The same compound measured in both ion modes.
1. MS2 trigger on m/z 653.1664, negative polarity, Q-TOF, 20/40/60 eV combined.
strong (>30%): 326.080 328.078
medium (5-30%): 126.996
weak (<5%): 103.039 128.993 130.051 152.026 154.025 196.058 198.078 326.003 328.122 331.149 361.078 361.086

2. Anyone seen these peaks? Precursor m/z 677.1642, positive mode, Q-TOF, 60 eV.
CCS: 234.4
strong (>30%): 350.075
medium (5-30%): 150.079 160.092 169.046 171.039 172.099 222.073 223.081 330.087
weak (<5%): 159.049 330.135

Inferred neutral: 327.0868 from 653.1664 as [2M-H]-; 327.0875 from 677.1642 as [2M+Na]+
Formula: C15H18ClNO5
Fragments: from the [2M+Na]+ precursor, 350.075 C15H18ClNNaO5+; 222.073 C9H13NNaO4+; 172.099 C8H14NO3+
Smiles: C1CN(C(=O)C(CC)Oc2ccccc2Cl)CC(C(=O)O)O1
